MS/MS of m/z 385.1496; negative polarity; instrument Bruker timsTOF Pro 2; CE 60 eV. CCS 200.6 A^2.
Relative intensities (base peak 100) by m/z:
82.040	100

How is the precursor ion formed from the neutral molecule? [M+HCOO]-
Molecular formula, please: C16H19F3N4O
Annotated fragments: 82.040 C3H4N3-
Elucidated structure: c1cc(CCNC(=O)Cc2nncn2C(C)C)ccc1C(F)(F)F
